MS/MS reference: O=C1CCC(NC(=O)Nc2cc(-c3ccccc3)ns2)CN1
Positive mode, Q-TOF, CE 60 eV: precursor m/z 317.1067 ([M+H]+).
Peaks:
203.028:100[C10H7N2OS+] 177.048:49[C9H9N2S+] 160.021:39[C9H6NS+] 150.038:19 148.022:19 144.070:7 137.031:6 136.023:16 123.027:13 121.010:20 118.066:6 116.049:10 106.064:16 104.049:17 99.985:58 97.040:7[C4H5N2O+] 91.056:7 85.970:33 77.038:19[C6H5+] 74.006:22
CCS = 197.5
